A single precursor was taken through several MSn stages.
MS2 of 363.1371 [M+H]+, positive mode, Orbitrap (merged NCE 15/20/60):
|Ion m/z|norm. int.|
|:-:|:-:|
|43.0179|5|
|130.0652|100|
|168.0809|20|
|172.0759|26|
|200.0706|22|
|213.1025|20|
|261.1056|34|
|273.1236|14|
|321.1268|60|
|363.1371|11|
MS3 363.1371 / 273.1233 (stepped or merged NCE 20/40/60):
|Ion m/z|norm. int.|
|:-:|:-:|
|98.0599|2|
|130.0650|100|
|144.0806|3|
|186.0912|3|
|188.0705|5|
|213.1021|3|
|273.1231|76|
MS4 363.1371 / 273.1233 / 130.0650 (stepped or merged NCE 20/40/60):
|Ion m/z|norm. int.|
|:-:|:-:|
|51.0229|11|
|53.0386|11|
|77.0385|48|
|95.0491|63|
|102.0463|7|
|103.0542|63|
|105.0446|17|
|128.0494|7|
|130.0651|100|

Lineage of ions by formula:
C18H23N2O4S+, minus C3H6OS gives C15H17N2O3+, minus C6H9NO3 gives C9H8N+
{"formula": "C18H22N2O4S", "smiles": "COC(=O)C(CCSC)NC(=O)Cn1cc(C(C)=O)c2ccccc21"}
